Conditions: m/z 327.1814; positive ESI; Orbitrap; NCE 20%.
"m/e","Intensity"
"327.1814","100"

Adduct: [M+H]+
Candidate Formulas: C14H27FO7 (+0.1 ppm), C18H22N4O2 (-0.5 ppm), C13H23ClN8 (+2.2 ppm), C15H31FO2S2 (-2.5 ppm); 17 CHNOPSFCl formulas within 5 ppm
Formula: C18H22N4O2
Precursor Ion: C18H23N4O2+
